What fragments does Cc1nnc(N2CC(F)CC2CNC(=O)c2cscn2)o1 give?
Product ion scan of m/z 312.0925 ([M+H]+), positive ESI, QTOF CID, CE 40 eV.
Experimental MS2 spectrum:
- Intense, above 30% of base peak: 111.9858
- Moderate, 5-30%: 83.0248	102.0720 [C5H9FN+]	156.0938 [C7H11FN3+]	168.0234	184.0896 [C8H14N3S+]	252.0720 [C10H11FN5S+]	270.0826 [C10H13FN5OS+]
Collision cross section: 167.8
